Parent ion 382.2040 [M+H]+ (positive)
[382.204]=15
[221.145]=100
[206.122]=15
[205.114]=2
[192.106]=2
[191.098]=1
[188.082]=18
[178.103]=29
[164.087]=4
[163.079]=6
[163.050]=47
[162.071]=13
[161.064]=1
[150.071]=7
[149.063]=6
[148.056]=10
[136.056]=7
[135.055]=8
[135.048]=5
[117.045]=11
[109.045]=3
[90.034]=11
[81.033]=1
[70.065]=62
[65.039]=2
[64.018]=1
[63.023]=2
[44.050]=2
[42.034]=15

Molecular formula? C21H24FN5O. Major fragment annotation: 221.145 C13H18FN2+, 188.082 C10H10N3O+, 178.103 C11H13FN+, 70.065 C4H8N+, 42.034 C2H4N+. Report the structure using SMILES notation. CC(NC(=O)c1cn2ccccc2n1)c1cc(F)ccc1N1CCN(C)CC1. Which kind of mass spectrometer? Orbitrap ID-X, MSn scans merged into one pseudo-MS2. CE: merged NCE 20/30/40/60.
